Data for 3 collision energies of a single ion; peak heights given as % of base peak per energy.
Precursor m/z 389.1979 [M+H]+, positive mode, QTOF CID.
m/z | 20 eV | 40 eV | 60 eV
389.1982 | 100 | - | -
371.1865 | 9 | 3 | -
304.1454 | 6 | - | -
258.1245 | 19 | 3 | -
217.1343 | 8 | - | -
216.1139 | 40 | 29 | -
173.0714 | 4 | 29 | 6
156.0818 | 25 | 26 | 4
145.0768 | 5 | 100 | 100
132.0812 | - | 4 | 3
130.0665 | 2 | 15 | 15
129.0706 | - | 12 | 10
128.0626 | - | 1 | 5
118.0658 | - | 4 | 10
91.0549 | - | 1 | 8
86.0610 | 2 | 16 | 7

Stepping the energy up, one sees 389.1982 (C23H25N4O2+) lose its lead to 145.0768 (C9H9N2+).
Which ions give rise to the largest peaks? 258.1245 C14H16N3O2+; 216.1139 C12H14N3O+; 173.0714 C10H9N2O+; 156.0818 C11H10N+; 145.0768 C9H9N2+; 130.0665 C9H8N+; 129.0706 C10H9+; 118.0658 C8H8N+
So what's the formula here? C23H24N4O2
What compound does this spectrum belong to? 1-{3-[(1H-indol-3-yl)methyl]morpholin-4-yl}-2-(1-methyl-1H-indazol-3-yl)ethan-1-one
Annotated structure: Cn1nc(CC(=O)N2CCOCC2Cc2c[nH]c3ccccc23)c2ccccc21
